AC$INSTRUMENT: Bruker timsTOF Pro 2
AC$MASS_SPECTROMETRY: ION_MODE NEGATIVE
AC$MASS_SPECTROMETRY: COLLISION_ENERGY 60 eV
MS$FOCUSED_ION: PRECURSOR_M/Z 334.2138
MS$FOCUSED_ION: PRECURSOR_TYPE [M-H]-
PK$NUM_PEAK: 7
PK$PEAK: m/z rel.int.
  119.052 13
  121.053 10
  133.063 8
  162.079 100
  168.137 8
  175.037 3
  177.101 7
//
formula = C18H29N3O3
groups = carboxylic acid, amide, piperidine, pyrazole
smiles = Cc1nn(C)c(C)c1CC(C)C(=O)N1CCCC(CCC(=O)O)C1
